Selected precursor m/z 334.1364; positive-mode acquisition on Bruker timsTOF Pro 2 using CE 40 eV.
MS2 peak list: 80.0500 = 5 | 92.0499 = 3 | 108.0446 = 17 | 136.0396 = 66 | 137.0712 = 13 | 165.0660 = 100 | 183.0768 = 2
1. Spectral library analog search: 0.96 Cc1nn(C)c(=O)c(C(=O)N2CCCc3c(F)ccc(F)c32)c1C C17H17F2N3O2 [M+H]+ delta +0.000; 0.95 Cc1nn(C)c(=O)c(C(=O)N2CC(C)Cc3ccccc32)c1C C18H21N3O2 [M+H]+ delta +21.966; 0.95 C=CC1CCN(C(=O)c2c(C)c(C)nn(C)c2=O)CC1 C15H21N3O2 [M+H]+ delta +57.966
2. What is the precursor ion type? [M+H]+
3. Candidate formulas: C9H19ClF3N7O (-0.1 ppm), C17H17F2N3O2 (+0.7 ppm), C15H16F5N3 (+8.1 ppm), C14H21F2N3O2S (-9.4 ppm); 53 CHNOPSFCl formulas within 10 ppm
4. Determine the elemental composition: C17H17F2N3O2
5. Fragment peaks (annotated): 165.0660 C8H9N2O2+, 137.0712 C7H9N2O+, 136.0396 C7H6NO2+, 108.0446 C6H6NO+
6. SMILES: Cc1nn(C)c(=O)c(C(=O)N2CCCc3cc(F)c(F)cc32)c1C
